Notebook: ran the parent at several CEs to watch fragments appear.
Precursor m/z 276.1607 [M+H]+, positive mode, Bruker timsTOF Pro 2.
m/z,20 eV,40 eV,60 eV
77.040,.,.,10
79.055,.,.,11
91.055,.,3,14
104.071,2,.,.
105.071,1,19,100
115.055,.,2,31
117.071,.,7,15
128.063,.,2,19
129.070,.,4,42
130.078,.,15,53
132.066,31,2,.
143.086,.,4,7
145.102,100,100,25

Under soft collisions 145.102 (C11H13+) leads; under hard collisions 105.071 (C8H9+) leads.
What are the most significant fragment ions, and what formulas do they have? 145.102 C11H13+; 132.066 C5H10NO3+; 130.078 C10H10+; 129.070 C10H9+; 128.063 C10H8+; 117.071 C9H9+; 115.055 C9H7+; 105.071 C8H9+. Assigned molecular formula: C16H21NO3. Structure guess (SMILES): Cc1ccc2c(c1)C(NC(=O)C1(O)CCOC1)CCC2.
